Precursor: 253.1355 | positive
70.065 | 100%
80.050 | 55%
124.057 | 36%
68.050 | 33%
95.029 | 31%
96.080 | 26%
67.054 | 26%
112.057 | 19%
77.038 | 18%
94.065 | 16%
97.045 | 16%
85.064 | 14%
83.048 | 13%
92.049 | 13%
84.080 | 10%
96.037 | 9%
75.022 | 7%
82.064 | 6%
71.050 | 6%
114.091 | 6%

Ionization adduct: [M+H]+. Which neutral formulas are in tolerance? C10H18F2N2O3 (-1.3 ppm), C13H17FN2O2 (+3.2 ppm), C6H14F2N8O (+9.4 ppm); 11 CHNOPSFCl formulas within 10 ppm. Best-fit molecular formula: C13H17FN2O2. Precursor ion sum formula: C13H18FN2O2+. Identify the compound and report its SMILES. O=C(CNCC1CCCO1)Nc1ccc(F)cc1. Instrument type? Bruker timsTOF Pro 2. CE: 60 eV. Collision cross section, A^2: 161.7.
